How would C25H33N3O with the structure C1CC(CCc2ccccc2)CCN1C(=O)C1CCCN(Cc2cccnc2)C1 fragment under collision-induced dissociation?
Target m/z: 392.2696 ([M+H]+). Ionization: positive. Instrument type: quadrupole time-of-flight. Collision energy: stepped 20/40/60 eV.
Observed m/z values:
91.055  72 | 92.050  480 | 94.065  162 | 110.061  42 | 117.070  69 | 131.086  43 | 135.092  56 | 171.118  34 | 175.124  324 | 188.144  34 | 190.160  148 | 203.119  175 | 216.139  124 | 244.169  26 | 299.212  163 | 392.270  1000
Ion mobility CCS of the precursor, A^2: 208.2
